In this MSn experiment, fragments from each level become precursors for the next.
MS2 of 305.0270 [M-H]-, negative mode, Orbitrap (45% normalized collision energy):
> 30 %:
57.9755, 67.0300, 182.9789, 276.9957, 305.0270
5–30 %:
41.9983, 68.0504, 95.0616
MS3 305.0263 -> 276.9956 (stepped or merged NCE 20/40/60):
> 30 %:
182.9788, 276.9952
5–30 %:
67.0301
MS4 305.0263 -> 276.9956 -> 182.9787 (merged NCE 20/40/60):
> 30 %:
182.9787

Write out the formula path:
C13H10ClN4OS- -(C2H4)-> C11H6ClN4OS- -(C4H2N2O)-> C7H4ClN2S-
Which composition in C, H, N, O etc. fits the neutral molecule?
C13H11ClN4OS
Annotation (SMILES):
CCn1nccc1C(=O)Nc1nc2c(Cl)cccc2s1
